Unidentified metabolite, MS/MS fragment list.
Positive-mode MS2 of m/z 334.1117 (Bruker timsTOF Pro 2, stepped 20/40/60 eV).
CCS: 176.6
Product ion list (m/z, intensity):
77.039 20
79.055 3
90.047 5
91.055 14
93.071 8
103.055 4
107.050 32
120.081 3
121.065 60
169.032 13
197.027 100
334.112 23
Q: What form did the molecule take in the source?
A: [M+H]+
Q: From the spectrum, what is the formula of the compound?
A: C17H19NO4S
Q: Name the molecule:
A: 5-(5-methanesulfonyl-2-methylbenzoyl)-4H,5H,6H,7H,8H-furo[3,2-c]azepine
Q: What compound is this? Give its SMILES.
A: Cc1ccc(S(C)(=O)=O)cc1C(=O)N1CCCc2occc2C1
